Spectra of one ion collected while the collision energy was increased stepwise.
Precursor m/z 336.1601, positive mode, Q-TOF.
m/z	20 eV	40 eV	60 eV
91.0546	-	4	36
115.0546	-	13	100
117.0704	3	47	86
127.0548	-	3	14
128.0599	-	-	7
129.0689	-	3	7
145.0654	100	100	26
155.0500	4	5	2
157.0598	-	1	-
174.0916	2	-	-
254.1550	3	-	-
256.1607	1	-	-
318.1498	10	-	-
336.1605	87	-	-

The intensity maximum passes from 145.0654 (C10H9O+) at low energy to 115.0546 (C9H7+) at high energy.
Adduct: [M+H]+. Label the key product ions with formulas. 145.0654 C10H9O+; 127.0548 C10H7+; 117.0704 C9H9+; 115.0546 C9H7+; 91.0546 C7H7+. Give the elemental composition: C21H21NO3. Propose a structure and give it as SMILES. OC(=O)C1CN(C(=O)c2cccc3c2CCC3)CC1c1ccccc1.
